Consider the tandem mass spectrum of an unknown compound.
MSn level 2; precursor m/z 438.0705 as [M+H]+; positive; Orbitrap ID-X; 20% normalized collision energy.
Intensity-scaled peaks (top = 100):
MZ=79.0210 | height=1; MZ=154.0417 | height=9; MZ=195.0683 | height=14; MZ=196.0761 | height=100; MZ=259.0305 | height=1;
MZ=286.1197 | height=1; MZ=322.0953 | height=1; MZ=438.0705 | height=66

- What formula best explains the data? C19H20ClN3O3S2
- Which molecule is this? 1-(4-CHLOROPHENYL)-4-{[4-(3-ETHYL-1,2-OXAZOL-5-YL)THIOPHEN-2-YL]SULFONYL}PIPERAZINE
- SMILES: CCc1cc(-c2csc(S(=O)(=O)N3CCN(c4ccc(Cl)cc4)CC3)c2)on1
